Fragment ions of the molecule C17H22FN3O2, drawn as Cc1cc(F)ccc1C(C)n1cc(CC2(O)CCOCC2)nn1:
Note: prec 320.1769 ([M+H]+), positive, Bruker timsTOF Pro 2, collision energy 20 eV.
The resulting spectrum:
136.088 33
137.077 100 C9H10F+
148.088 5
166.098 78
184.109 37 C8H14N3O2+
320.178 2 C17H23FN3O2+
